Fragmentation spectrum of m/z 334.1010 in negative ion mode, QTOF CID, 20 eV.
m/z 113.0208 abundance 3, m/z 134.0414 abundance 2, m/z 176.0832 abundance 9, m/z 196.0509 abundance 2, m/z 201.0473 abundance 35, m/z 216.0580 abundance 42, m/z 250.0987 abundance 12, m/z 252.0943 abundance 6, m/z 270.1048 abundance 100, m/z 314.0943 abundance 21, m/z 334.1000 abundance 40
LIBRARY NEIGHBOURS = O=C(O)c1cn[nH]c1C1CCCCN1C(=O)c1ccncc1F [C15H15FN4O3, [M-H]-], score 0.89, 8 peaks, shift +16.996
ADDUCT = [M-H]-
FORMULA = C16H15F2N3O3
FRAGMENTS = 314.0943 C16H13FN3O3-, 270.1048 C15H13FN3O-, 216.0580 C11H7FN3O-
SMILES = O=C(O)c1cn[nH]c1C1CCCCN1C(=O)c1cccc(F)c1F
